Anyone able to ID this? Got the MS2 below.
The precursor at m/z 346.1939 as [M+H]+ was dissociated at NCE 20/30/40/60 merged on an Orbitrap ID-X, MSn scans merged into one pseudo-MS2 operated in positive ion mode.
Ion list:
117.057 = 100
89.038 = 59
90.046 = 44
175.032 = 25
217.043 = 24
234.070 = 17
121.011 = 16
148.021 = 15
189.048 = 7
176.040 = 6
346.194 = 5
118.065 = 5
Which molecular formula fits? C19H27N3OS. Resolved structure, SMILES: CC(C)(C)CC(C)(C)NC(=O)CSc1ncc(-c2ccccc2)[nH]1.
